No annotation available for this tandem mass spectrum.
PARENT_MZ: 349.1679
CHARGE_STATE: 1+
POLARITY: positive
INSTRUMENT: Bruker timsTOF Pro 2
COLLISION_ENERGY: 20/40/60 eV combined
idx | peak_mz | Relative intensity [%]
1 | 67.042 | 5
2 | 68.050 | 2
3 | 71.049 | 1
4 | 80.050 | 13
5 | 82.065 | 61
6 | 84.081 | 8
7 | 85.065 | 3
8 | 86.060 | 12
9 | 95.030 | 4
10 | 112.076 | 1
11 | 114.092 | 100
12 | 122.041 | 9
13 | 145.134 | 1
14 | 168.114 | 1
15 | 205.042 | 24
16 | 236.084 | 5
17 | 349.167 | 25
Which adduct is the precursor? [M+H]+. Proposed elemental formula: C17H21FN4O3. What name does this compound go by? 1-(4-fluorophenyl)-4-hydroxy-N-(1-methoxypiperidin-4-yl)-N-methyl-1H-pyrazole-3-carboxamide. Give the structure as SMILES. CON1CCC(N(C)C(=O)c2nn(-c3ccc(F)cc3)cc2O)CC1.
